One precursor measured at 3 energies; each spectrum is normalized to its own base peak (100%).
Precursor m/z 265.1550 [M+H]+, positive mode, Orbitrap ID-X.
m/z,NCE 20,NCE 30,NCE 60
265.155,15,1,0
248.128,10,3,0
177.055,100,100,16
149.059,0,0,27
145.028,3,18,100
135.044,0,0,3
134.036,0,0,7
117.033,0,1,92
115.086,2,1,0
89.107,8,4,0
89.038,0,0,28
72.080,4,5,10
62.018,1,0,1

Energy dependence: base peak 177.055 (C10H9O3+) at low CE -> 145.028 (C9H5O2+) at high CE.
fragments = 177.055 C10H9O3+; 149.059 C9H9O2+; 145.028 C9H5O2+; 117.033 C8H5O+; 89.038 C7H5+; 72.080 C4H10N+
formula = C14H20N2O3
np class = Alkaloids; Ornithine alkaloids
smiles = COc1cc(C=CC(=O)NCCCCN)ccc1O
name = Feruloylputrescine
